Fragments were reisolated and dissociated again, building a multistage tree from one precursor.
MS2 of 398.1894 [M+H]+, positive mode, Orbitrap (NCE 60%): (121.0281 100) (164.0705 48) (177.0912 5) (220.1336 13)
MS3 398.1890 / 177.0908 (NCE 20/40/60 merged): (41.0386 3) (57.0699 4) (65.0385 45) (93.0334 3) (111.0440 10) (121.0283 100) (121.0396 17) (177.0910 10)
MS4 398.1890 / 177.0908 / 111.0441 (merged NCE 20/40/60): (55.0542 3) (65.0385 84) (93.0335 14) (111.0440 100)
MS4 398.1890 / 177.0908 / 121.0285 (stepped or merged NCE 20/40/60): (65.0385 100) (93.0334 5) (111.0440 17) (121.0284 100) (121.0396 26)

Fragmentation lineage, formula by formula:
C22H28N3O2S+, minus C11H15N3S gives C11H13O2+, minus C4H8 gives C7H5O2+
Q: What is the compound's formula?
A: C22H27N3O2S
Q: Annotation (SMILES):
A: CCCCOc1ccc(C(=O)NCCn2nc(C)c(-c3ccsc3)c2C)cc1
